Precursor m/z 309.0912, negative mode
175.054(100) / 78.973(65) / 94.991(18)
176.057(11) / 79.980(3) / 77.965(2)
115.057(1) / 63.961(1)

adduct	[M-H]-
candidate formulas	C14H18N2O4S (-0.8 ppm), C22H14O2 (-2.9 ppm), C13H16FN4O2P (-3.3 ppm), C10H19F4O4P (+8.9 ppm); 57 CHNOPSFCl formulas within 10 ppm
formula	C14H18N2O4S
precursor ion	C14H17N2O4S-
fragments	175.054 C6H11N2O2S-, 94.991 H3N2O2S-, 78.973 HNO2S-
smiles	O=C(O)c1ccc(CNS(=O)(=O)N2CC3CCC2C3)cc1
instrument	Bruker timsTOF Pro 2
collision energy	60 eV
ccs	185.6
